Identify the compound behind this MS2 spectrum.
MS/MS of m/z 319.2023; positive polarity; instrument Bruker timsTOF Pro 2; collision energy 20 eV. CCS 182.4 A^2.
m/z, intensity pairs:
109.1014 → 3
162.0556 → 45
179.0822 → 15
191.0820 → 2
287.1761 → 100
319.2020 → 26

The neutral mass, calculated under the [M+H]+ assumption, is 319.2023 - 1.0073 = 318.1950 Da.
17 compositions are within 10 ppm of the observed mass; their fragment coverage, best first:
C11H26N8OS 0.0 ppm, 100%
C18H26N2O3 +2.1 ppm, 100%
C13H27ClN6O +4.8 ppm, 100%
C15H27FN2O4 -1.5 ppm, 62%
Candidate C18H26N2O3 preferred (+2.1 ppm, RDBE 7); candidates such as C11H26N8OS achieve the same coverage only with more heteroatom kinds.
Here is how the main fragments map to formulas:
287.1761 C17H23N2O2+, loss of methanol (CH4O)
179.0822 C9H11N2O2+, loss of C9H16O
162.0556 C9H8NO2+, loss of C9H19NO
109.1014 C8H13+, loss of C10H14N2O3
Bond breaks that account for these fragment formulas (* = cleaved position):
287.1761 *CCC1(CNC(=O)c2cccc(C(=O)NC)c2)CCCC1
179.0822 *NC(=O)c1cccc(C(=O)NC)c1
162.0556 *C(=O)c1cccc(C(=O)NC)c1
109.1014 *CCC1(C*)CCCC1
Solution: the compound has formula C18H26N2O3 and SMILES CNC(=O)c1cccc(C(=O)NCC2(CCOC)CCCC2)c1.
Closely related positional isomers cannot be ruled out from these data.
